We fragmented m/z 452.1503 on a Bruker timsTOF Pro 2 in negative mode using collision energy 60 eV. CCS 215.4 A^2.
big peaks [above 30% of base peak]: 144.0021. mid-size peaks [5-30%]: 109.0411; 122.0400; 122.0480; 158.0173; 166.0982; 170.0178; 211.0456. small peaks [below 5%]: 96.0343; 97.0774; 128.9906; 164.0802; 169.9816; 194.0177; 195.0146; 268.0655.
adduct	[M+HCOO]-
formula	C19H23ClFN5O2
name	N-[1-(4-chloro-3-fluorophenyl)pyrrolidin-3-yl]-4-(3-methyl-1,2,4-oxadiazol-5-yl)piperidine-1-carboxamide
smiles	Cc1noc(C2CCN(C(=O)NC3CCN(c4ccc(Cl)c(F)c4)C3)CC2)n1
